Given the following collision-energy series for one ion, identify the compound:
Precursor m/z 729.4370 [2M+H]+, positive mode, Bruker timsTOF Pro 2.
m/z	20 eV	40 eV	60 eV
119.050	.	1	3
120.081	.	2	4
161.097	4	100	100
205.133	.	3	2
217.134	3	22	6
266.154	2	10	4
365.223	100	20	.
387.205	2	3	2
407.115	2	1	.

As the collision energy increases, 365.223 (C23H29N2O2+) gives way to 161.097 (C11H13O+) as the dominant ion.
Fragments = 365.223 C23H29N2O2+, 217.134 C13H17N2O+, 161.097 C11H13O+
Formula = C23H28N2O2
Smiles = CC1(C)Cc2cccc(CNc3cccc(CN4CCCCC4=O)c3)c2O1
